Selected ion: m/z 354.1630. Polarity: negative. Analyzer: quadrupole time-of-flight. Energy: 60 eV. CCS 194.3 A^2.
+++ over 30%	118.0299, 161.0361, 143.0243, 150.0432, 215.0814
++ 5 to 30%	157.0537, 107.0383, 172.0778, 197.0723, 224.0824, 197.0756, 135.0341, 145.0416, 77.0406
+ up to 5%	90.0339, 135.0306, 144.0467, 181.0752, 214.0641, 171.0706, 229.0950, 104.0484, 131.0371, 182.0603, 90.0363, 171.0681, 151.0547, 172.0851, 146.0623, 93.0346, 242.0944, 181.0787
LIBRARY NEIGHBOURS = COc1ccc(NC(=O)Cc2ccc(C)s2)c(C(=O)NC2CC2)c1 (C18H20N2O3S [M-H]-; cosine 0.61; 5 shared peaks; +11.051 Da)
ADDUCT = [M-H]-
NEUTRAL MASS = 355.1696
FORMULA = C20H22FN3O2
NAME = 1-benzyl-N-(5-carbamoyl-2-fluorophenyl)piperidine-3-carboxamide
SMILES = NC(=O)c1ccc(F)c(NC(=O)C2CCCN(Cc3ccccc3)C2)c1
